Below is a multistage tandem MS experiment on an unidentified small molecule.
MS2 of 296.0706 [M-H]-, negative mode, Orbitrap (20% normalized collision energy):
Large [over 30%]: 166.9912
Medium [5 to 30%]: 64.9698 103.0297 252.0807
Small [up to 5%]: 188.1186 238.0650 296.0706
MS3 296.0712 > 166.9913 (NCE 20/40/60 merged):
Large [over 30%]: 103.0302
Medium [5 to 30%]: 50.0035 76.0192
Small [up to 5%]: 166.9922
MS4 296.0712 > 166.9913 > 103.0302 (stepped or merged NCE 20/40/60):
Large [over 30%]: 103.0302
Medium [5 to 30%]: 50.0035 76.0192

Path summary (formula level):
C12H14N3O4S- -(C6H11NO2)-> C6H3N2O2S- -(O2S)-> C6H3N2-
Give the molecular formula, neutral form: C12H15N3O4S. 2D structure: CC(C)CN(CC(=O)O)S(=O)(=O)c1cncc(C#N)c1.
